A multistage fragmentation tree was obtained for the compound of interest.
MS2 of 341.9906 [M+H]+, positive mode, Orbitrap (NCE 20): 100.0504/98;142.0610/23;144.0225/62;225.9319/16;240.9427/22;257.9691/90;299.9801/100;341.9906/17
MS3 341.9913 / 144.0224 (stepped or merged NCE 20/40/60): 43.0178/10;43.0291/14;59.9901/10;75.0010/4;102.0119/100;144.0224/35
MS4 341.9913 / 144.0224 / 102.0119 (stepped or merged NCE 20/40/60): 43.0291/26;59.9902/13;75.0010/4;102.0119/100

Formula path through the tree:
C12H13BrN3O2S+, minus C8H7BrO gives C4H6N3OS+, minus C2H2O gives C2H4N3S+
Formula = C12H12BrN3O2S
Smiles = CC(=O)NC1=NN(C(C)=O)C(c2ccc(Br)cc2)S1
